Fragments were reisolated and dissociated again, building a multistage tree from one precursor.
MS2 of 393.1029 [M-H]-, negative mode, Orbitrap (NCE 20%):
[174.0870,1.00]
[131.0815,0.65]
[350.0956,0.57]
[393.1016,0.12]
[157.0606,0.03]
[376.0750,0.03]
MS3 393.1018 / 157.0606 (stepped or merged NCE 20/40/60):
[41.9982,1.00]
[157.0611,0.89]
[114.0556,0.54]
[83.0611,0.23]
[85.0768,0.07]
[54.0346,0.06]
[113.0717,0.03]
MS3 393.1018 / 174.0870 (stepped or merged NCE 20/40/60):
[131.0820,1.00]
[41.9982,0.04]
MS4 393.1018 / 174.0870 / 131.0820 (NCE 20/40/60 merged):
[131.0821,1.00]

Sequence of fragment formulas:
C17H18FN4O4S-, minus C11H9FN2OS gives C6H9N2O3-
Formula: C17H19FN4O4S. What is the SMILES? NC(=O)NCCCC(NC(=O)Cc1csc(-c2ccccc2F)n1)C(=O)O.
